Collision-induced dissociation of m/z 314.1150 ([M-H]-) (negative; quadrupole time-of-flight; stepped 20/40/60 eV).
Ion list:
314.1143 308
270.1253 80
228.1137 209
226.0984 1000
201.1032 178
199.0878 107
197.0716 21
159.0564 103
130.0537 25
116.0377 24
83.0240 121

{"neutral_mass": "315.1219", "precursor_ion": "C16H16N3O4-", "fragments": "270.1253 C15H16N3O2-; 228.1137 C13H14N3O-; 226.0984 C13H12N3O-; 159.0564 C9H7N2O-; 83.0240 C3H3N2O-", "neutral_losses": "CO2 (carbon dioxide) to 270.1253", "formula": "C16H17N3O4", "rdbe": "10", "groups": "carboxylic acid; amide; benzene ring; piperidine", "smiles": "Cc1nc(-c2cccc(C(=O)N3CCCCC3C(=O)O)c2)no1"}
